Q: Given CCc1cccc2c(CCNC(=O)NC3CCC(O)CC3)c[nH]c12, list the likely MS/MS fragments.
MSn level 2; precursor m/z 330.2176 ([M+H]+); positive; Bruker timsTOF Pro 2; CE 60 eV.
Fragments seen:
115.055 ... 55 C9H7+ | 117.065 ... 114 | 142.066 ... 60 C10H8N+ |
143.074 ... 999 C10H9N+ | 144.081 ... 394 C10H10N+ | 156.081 ... 89 C11H10N+ |
157.089 ... 135 C11H11N+ | 172.113 ... 210 C12H14N+
